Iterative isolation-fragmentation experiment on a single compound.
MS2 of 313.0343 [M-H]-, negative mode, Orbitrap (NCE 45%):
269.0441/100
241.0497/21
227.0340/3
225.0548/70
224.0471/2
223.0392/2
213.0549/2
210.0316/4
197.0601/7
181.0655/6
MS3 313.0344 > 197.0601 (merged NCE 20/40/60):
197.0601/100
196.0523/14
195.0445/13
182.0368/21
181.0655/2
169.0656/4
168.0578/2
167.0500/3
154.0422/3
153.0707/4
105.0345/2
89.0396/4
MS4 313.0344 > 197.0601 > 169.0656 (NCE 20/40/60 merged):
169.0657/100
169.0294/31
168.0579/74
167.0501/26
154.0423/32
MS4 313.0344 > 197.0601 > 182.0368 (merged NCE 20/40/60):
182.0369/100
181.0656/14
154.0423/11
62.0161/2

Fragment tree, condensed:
C16H9O7- -(C3O5)-> C13H9O2- -(CO)-> C12H9O-
C16H9O7- -(C3O5)-> C13H9O2- -(CH3)-> C12H6O2-
1. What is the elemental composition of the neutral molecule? C16H10O7
2. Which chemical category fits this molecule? Anthracenecarboxylic acids and derivatives
3. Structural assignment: C(=O)(O)c1c(C)cc2c(c1O)C(=O)c1c(O)cc(O)cc1C2=O
4. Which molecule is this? Endocrocin
